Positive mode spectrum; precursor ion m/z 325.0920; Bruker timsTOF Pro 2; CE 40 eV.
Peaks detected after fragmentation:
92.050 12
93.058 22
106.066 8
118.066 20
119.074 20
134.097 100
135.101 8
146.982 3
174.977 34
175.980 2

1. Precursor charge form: [M+H]+
2. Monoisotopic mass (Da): 324.0841
3. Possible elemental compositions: C16H15ClF2N2O (+1.9 ppm), C9H18ClN6O3P (-6.0 ppm), C10H20Cl2F2N2O3 (+8.7 ppm); 74 CHNOPSFCl formulas within 10 ppm
4. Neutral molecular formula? C16H15ClF2N2O
5. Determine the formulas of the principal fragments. 174.977 C7H2ClF2O+
6. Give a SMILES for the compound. CC(C)C(NC(=O)c1cc(F)c(F)cc1Cl)c1ccccn1
7. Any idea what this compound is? 2-chloro-4,5-difluoro-N-[2-methyl-1-(pyridin-2-yl)propyl]benzamide
